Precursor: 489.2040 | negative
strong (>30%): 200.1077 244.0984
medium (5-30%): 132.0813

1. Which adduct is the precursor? [2M-H]-
2. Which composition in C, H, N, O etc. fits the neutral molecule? C14H15NO3
3. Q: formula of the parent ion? C28H29N2O6-
4. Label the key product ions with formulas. 244.0984 C14H14NO3-; 200.1077 C13H14NO-; 132.0813 C9H10N-
5. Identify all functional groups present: carboxylic acid; amide; benzene ring
6. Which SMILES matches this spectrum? CC1CN(C(=O)C2(C(=O)O)CC2)c2ccccc21
7. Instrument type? Bruker timsTOF Pro 2
8. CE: 20 eV
9. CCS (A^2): 217.7
